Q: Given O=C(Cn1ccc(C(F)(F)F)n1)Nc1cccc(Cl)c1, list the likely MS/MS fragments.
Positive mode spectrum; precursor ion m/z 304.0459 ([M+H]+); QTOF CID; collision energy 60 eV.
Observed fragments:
# LESS ABUNDANT
68.9949 [CF3+] / 75.0227 [C6H3+] / 77.0385 [C6H5+] / 93.0575 [C6H7N+] / 95.0104 / 96.0050 / 105.0573 [C7H7N+] / 110.9996 [C6H4Cl+] / 117.0256 [C4H3F2N2+] / 122.0222 / 129.0261 [C5H3F2N2+]
# ABUNDANT
75.0041 / 79.0292 [C4H3N2+] / 99.0356 [C4H4FN2+] / 101.0202 / 102.0158 / 104.0499 [C7H6N+] / 140.0266 [C7H7ClN+] / 149.0324 [C5H4F3N2+]
